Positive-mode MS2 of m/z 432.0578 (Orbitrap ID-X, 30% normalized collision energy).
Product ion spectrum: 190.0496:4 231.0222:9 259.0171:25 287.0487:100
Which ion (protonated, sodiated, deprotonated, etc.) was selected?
[M+H]+
Monoisotopic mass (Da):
431.0507
Formula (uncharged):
C20H15ClFN3O3S
Identify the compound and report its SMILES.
CCn1c(SCC(=O)Nc2ccc(F)c(Cl)c2)nc2c(oc3ccccc32)c1=O
